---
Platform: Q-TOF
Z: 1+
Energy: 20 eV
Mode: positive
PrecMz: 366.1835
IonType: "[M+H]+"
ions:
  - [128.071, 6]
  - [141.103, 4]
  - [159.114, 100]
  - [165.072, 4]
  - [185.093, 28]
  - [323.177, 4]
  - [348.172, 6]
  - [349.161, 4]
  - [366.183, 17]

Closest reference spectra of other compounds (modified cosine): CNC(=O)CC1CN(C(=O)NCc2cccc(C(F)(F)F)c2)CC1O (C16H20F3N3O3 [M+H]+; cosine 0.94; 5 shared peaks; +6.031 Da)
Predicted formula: C18H24FN3O4
Observed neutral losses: H2O (water) to 348.172
Connectivity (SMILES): CNC(=O)CC1CN(C(=O)NCc2cccc(OC3CC3)c2F)CC1O
